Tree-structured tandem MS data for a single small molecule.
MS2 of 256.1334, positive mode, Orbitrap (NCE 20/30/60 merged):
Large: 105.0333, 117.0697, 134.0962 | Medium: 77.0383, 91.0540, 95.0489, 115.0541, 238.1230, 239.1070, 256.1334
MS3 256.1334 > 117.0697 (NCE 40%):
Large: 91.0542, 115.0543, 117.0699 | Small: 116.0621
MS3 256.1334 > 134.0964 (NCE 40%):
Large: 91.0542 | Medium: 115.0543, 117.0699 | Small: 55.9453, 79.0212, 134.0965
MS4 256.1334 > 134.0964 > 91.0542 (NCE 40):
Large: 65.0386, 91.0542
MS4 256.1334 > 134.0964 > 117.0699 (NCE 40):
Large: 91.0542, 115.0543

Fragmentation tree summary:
C16H18NO2+ -(C7H9NO2)-> C9H9+
C16H18NO2+ -(C7H6O2)-> C9H12N+ -(C2H5N)-> C7H7+
C16H18NO2+ -(C7H6O2)-> C9H12N+ -(H3N)-> C9H9+
Precursor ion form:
[M+H]+
State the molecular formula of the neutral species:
C16H17NO2
Name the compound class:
Benzenoids > Benzene and substituted derivatives > Phenethylamines
Structure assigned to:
N-benzoylphenylalaninol
Proposed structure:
O=C(NC(CO)Cc1ccccc1)c1ccccc1
